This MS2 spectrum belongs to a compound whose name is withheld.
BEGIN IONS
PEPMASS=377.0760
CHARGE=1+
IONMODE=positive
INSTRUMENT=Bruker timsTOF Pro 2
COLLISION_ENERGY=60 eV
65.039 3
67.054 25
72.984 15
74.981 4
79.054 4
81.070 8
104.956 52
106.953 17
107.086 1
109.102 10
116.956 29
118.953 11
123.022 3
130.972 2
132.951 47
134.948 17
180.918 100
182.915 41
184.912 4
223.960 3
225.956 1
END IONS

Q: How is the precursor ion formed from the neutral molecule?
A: [M+H]+
Q: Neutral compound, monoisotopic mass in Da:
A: 376.0682
Q: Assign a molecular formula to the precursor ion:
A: C15H22ClN2O3S2+
Q: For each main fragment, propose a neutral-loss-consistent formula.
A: 180.918 C4H2ClO2S2+, 123.022 C2H7N2O2S+, 116.956 C4H2ClS+, 109.102 C8H13+, 81.070 C6H9+, 79.054 C6H7+, 67.054 C5H7+, 65.039 C5H5+
Q: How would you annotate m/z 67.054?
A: C5H7+
Q: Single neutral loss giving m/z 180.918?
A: C11H20N2O
Q: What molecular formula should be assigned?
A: C15H21ClN2O3S2
Q: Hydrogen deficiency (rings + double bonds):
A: 6
Q: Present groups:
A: amide, sulfonamide, thiophene, aryl chloride
Q: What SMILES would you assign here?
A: CN(CC(=O)NCCC1=CCCCC1)S(=O)(=O)c1ccc(Cl)s1
